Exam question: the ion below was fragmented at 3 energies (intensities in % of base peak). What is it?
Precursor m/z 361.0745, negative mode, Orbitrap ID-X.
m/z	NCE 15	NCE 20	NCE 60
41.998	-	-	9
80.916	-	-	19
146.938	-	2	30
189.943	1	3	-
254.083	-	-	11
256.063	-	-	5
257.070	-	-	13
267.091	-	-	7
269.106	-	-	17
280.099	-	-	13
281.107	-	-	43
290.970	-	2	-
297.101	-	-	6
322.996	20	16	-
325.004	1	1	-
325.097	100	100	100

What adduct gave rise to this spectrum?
[M+Cl]-
Annotate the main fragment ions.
325.097 C21H13N2O2-; 281.107 C20H13N2-; 280.099 C20H12N2-
What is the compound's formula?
C21H14N2O2
Suggested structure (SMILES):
N#Cc1c[nH]c2ccc(-c3ccc(-c4c(O)cccc4O)cc3)cc12
